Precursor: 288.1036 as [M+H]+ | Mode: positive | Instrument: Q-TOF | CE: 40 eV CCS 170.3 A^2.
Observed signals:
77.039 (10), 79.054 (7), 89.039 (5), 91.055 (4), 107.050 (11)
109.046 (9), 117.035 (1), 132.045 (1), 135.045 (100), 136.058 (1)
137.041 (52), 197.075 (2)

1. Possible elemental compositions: C16H14FNO3 (+1.9 ppm), C9H22NO5PS (+2.4 ppm), C14H11F2N5 (-6.7 ppm), C14H14ClN5 (+8.9 ppm), C11H20F3NS2 (-9.1 ppm); 35 CHNOPSFCl formulas within 10 ppm
2. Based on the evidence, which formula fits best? C16H14FNO3
3. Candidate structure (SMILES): Cc1ccc(C(=O)NCc2cccc(C(=O)O)c2)cc1F
